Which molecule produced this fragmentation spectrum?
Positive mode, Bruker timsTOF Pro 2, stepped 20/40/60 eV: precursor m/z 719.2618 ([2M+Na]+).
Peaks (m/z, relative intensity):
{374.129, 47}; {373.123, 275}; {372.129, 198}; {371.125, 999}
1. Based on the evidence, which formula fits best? C17H21ClN4O2
2. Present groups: amide; methoxy; aniline nitrogen; benzene ring; pyrrolidine; pyrazole; aryl chloride
3. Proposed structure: c1cc(N2CCC(NC(=O)c3ccn(CCOC)n3)C2)ccc1Cl
